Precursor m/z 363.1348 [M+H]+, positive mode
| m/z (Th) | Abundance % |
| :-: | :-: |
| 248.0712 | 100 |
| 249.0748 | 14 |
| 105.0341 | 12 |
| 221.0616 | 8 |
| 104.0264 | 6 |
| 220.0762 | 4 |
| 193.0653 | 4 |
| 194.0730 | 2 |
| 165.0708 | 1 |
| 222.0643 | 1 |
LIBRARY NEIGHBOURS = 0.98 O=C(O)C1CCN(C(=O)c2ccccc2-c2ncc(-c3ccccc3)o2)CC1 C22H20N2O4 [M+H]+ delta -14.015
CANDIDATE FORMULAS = C21H18N2O4 (+2.4 ppm), C16H19ClN6O2 (+4.8 ppm), C12H26O10S (+7.9 ppm); 105 CHNOPSFCl formulas within 10 ppm
FORMULA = C21H18N2O4
DIAGNOSTIC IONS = 105.0341 = benzoyl
SMILES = O=C(O)C1CCN(C(=O)c2ccccc2-c2ncc(-c3ccccc3)o2)C1
INSTRUMENT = Bruker timsTOF Pro 2
COLLISION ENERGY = 40 eV
CCS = 185.7
